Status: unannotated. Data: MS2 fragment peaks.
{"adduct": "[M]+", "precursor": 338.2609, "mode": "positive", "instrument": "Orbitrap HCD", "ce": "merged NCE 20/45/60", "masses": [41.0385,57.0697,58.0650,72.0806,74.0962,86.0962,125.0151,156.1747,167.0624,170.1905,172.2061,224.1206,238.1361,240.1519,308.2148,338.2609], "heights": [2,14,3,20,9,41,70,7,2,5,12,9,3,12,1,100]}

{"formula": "C21H37ClN+", "smiles": "CCCCCCC[N+](CC)(CC)CCCCc1ccc(Cl)cc1", "name": "Clofilium"}
